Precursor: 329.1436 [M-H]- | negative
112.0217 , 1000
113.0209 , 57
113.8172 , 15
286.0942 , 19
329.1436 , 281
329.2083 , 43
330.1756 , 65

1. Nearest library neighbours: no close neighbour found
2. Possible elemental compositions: C17H22N4OS (-1.7 ppm), C8H21F2N8O2P (+4.7 ppm), C17H19FN4O2 (+5.1 ppm), C9H23FN6O4S (+7.0 ppm), C10H16F2N10O (+9.7 ppm); 48 CHNOPSFCl formulas within 10 ppm
3. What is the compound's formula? C17H22N4OS
4. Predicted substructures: tertiary amine; urea; pyridine; pyrrolidine; thiophene
5. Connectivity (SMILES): Cc1cscc1NC(=O)NCC1CCN(C)C1c1cccnc1
6. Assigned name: 3-{[(2R,3S)-1-methyl-2-(pyridin-3-yl)pyrrolidin-3-yl]methyl}-1-(4-methylthiophen-3-yl)urea
7. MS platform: Bruker timsTOF Pro 2
8. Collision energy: 20 eV
9. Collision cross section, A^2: 181.6
